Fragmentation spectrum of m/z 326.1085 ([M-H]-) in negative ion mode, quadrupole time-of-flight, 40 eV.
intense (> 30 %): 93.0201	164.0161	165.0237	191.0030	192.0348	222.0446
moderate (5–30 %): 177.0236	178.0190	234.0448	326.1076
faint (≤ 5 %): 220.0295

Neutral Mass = 327.1154
Precursor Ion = C16H16N5OS-
Fragments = 192.0348 C7H6N5S-; 165.0237 C6H5N4S-; 164.0161 C8H6NOS-
Formula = C16H17N5OS
Rdbe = 11
Groups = amide; benzene ring; thiazole
Smiles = CN(CCc1ccccc1)C(=O)Cc1csc(-c2nnc[nH]2)n1
